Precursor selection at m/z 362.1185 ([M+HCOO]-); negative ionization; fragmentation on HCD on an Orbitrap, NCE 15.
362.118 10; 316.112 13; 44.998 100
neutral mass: 317.1198
formula: C16H19N3O2S
precursor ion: C17H20N3O4S-
fragments: 316.112 C16H18N3O2S-
rdbe: 9
smiles: O=C(NCc1ccnc(-c2cccs2)c1)NC1CCOCC1
